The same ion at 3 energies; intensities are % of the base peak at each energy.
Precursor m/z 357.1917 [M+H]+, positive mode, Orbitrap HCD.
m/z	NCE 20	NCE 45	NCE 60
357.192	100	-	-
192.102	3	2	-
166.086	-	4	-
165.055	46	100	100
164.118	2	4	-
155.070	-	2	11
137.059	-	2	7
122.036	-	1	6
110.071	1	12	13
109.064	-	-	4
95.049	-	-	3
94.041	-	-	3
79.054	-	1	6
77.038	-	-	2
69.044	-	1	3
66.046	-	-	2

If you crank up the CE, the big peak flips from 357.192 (C19H25N4O3+) to 165.055 (C9H9O3+).
1. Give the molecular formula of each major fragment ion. 165.055 C9H9O3+; 110.071 C5H8N3+
2. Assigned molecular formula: C19H24N4O3
3. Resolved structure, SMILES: COc1ccc(C(=O)N2CCC(Nc3ccnc(C)n3)CC2)cc1OC
